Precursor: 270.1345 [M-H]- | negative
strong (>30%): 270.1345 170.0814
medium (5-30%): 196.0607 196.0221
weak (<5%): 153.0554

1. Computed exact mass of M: 271.1420
2. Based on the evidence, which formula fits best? C13H21NO5
3. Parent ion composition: C13H20NO5-
4. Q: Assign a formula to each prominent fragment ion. 196.0607 C9H10NO4-, 170.0814 C8H12NO3-, 153.0554 C8H9O3-
5. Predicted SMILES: CC(C)(C)OC(=O)N1C2CCC(C(O)C2)C1C(=O)O
6. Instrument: Orbitrap ID-X
7. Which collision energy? merged NCE 20/45/60
